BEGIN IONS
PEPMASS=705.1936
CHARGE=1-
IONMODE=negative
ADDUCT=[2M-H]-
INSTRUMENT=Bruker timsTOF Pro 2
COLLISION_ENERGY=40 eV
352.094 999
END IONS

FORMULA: C16H17F2N3O2S
